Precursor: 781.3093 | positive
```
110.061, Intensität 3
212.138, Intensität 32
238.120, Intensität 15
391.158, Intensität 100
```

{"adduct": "[2M+H]+", "formula": "C19H20F2N4O3", "precursor_ion": "C38H41F4N8O6+", "smiles": "O=C(c1cc2c(F)c(F)ccc2[nH]1)N1CCC(N2C(=O)OC3CNCC32)CC1", "instrument": "Bruker timsTOF Pro 2", "collision_energy": "20/40/60 eV combined", "ccs": "262.0"}
